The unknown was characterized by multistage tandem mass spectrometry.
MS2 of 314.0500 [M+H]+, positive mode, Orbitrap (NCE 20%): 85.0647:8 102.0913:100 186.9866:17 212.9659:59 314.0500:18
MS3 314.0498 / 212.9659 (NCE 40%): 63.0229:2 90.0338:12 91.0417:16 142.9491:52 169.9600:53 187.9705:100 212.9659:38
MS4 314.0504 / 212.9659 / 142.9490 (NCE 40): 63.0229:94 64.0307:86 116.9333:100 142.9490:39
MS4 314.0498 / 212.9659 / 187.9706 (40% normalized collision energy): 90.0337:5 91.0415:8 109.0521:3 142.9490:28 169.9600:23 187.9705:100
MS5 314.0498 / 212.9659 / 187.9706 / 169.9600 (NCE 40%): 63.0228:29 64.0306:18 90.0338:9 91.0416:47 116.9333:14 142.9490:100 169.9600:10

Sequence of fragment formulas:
C12H17BrN3O2+, minus C5H11NO gives C7H6BrN2O+
Predicted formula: C12H16BrN3O2. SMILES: Cc1nc(NC(=O)NCC2CCCO2)ccc1Br.
